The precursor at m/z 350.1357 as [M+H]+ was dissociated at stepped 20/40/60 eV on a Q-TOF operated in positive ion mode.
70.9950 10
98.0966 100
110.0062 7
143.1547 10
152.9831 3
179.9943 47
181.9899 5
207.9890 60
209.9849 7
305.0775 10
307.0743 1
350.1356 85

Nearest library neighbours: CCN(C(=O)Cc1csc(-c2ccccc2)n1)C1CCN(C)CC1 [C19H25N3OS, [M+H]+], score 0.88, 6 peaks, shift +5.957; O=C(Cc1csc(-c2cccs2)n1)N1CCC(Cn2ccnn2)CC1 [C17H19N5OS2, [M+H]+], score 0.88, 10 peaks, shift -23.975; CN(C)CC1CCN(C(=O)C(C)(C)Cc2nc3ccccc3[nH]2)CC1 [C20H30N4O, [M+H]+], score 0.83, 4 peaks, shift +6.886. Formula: C17H23N3OS2. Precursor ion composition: C17H24N3OS2+. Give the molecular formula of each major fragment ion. 207.9890 C9H6NOS2+; 179.9943 C8H6NS2+; 98.0966 C6H12N+. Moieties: amide; tertiary amine; piperidine; thiophene; thiazole. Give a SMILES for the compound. c1(-c2nc(CC(=O)N3CCC(CN(C)C)CC3)cs2)cccs1.
